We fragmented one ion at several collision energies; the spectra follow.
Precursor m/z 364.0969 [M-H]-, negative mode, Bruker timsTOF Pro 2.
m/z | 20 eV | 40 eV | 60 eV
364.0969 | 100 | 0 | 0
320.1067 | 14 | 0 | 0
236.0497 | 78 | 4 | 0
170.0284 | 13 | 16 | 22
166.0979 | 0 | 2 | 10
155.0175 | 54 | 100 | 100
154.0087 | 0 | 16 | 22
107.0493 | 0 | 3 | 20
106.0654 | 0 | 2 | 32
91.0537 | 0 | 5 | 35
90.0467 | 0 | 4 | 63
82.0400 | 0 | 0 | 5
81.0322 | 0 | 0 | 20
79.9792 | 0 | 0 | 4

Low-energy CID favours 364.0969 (C16H18N3O5S-), whereas high-energy CID favours 155.0175 (C7H7O2S-).
- Assigned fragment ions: 320.1067 C15H18N3O3S-; 236.0497 C10H10N3O2S-; 170.0284 C7H8NO2S-; 166.0979 C8H12N3O-; 155.0175 C7H7O2S-; 154.0087 C5H4N3OS-; 107.0493 C7H7O-; 106.0654 C7H8N-
- Molecular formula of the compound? C16H19N3O5S
- Output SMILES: S(=O)(=O)(Nc1ccn(C2CCOCC2)n1)c1ccc(C(=O)O)c(C)c1
